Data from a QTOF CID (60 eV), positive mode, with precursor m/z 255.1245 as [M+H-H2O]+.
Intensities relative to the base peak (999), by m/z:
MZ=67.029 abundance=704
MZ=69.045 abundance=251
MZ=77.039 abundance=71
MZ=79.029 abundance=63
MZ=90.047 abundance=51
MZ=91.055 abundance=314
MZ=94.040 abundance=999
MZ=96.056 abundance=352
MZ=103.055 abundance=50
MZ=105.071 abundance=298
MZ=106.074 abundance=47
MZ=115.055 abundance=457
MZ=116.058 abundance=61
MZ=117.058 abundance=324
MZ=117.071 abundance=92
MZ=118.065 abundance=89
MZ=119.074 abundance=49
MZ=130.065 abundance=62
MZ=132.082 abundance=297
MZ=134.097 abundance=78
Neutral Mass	272.1273
Diagnostic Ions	77.039 = phenyl
Formula	C14H16N4O2
Smiles	CNC(=O)CN(C)C(=O)c1cnn(-c2ccccc2)c1
